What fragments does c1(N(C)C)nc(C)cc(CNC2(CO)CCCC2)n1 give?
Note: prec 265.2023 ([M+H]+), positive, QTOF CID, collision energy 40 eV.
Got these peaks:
| mz | RA | annotation |
| --- | --- | --- |
| 71.061 | 4 |  |
| 77.039 | 3 | C6H5+ |
| 79.054 | 11 | C6H7+ |
| 80.050 | 3 | C5H6N+ |
| 81.070 | 20 | C6H9+ |
| 82.065 | 4 | C5H8N+ |
| 94.066 | 5 | C6H8N+ |
| 97.076 | 4 |  |
| 107.061 | 8 | C6H7N2+ |
| 109.076 | 9 | C6H9N2+ |
| 121.077 | 4 | C7H9N2+ |
| 123.092 | 5 |  |
| 126.103 | 7 |  |
| 138.103 | 15 | C7H12N3+ |
| 150.103 | 100 | C8H12N3+ |
| 167.129 | 47 | C8H15N4+ |
Ion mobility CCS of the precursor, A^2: 163.9
